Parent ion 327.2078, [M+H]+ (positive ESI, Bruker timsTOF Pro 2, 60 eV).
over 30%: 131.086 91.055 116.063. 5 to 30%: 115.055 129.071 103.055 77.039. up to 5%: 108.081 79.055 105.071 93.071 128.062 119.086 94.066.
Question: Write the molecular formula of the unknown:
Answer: C20H26N2O2
Question: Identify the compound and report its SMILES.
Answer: Cc1cccc2c1CCC2NC(=O)NCC12CC1COC21CCC1
